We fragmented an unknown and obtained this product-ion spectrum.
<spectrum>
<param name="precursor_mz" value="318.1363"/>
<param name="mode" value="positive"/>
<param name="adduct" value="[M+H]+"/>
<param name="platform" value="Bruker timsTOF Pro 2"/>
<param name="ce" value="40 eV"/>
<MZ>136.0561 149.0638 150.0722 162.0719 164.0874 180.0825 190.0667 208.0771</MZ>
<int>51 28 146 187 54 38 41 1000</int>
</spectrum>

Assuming [M+H]+, what neutral mass results? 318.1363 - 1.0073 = 317.1290 Da.
formula_candidates=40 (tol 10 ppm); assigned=C15H16FN5O2; error=+0.7 ppm; rdbe=10
Breaking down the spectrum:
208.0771 C11H11FNO2+, loss of C4H6N4
190.0667 C11H9FNO+, loss of C4H8N4O
180.0825 C10H11FNO+, loss of C5H6N4O
164.0874 C10H11FN+, loss of C5H6N4O2
162.0719 C10H9FN+, loss of C5H8N4O2
150.0722 C9H9FN+, loss of C6H8N4O2
136.0561 C8H7FN+, loss of C7H10N4O2
Everything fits O=C(O)C1Cc2cc(F)ccc2N(Cc2nnnn2C2CC2)C1, a C15H16FN5O2 molecule.
